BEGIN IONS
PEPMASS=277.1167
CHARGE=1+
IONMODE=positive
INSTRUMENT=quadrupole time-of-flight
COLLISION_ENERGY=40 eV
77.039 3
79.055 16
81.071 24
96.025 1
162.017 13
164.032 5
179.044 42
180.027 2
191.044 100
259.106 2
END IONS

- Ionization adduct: [M+H]+
- What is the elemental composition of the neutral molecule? C12H15F3N2O2
- Elucidated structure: n1cc(OC(F)(F)F)ccc1NCC1CCC(O)C1
